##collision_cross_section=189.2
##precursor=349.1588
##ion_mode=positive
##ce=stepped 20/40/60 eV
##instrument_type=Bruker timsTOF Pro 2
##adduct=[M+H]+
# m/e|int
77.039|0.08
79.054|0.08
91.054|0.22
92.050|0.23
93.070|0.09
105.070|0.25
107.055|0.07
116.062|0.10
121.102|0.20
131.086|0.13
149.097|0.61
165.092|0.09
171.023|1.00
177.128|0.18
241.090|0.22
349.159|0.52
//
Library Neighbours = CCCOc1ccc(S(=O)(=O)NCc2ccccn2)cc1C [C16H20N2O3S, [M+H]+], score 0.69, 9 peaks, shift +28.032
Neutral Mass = 348.1508
Candidate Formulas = C18H24N2O3S (+2.2 ppm), C15H23ClF2N4O (-3.8 ppm), C15H28N2O3S2 (-7.5 ppm), C10H23ClF2N6O3 (+7.8 ppm); 67 CHNOPSFCl formulas within 10 ppm
Formula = C18H24N2O3S
Diagnostic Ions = 91.054 = benzyl/tropylium; 77.039 = phenyl
Groups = sulfonamide; benzene ring; pyridine
Smiles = c1cccnc1CNS(=O)(=O)c1cc(C(C)C)c(OCC)cc1C
